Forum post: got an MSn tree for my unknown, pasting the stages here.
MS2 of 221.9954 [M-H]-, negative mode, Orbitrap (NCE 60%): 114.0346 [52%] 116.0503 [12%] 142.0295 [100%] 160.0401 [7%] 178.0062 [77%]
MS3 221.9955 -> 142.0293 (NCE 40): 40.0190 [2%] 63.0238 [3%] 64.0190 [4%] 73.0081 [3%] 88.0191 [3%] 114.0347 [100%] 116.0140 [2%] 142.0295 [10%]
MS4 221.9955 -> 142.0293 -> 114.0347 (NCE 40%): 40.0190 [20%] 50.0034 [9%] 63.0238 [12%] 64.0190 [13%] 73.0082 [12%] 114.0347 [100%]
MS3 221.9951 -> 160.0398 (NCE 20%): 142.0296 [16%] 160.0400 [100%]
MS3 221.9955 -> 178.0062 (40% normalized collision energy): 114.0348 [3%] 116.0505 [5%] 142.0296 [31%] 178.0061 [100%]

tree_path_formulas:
C10H5ClNO3- -(CHClO2)-> C9H4NO- -(CO)-> C8H4N-
C10H5ClNO3- -(CO2)-> C9H5ClNO-
1. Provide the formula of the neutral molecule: C10H6ClNO3
2. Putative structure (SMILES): c1[nH]c2ccc(Cl)cc2c(=O)c1C(=O)O
